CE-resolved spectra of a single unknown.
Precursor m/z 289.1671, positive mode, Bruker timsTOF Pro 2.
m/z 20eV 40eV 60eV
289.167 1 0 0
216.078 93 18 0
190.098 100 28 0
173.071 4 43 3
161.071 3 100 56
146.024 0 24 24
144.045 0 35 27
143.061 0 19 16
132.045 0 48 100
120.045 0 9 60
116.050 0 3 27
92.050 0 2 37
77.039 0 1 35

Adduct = [M+H]+
Fragments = 216.078 C11H10N3O2+, 190.098 C10H12N3O+, 173.071 C10H9N2O+, 161.071 C9H9N2O+, 144.045 C9H6NO+, 143.061 C9H7N2+, 77.039 C6H5+
Formula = C15H20N4O2
Smiles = Cn1c(CNC(=O)NC(C)(C)C)nc2ccccc2c1=O
